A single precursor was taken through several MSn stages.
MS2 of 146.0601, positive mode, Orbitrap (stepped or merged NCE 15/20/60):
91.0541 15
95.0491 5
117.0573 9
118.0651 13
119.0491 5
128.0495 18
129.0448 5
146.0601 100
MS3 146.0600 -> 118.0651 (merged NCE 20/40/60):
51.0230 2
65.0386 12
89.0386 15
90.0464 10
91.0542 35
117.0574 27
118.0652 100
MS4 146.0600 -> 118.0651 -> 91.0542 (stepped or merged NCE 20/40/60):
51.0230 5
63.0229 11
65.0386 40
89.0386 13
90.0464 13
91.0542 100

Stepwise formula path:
C9H8NO+ -(CO)-> C8H8N+ -(CHN)-> C7H7+
{"adduct": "[M+H]+", "formula": "C9H7NO", "name": "8-HYDROXYQUINOLINE", "smiles": "Oc1cccc2cccnc12"}
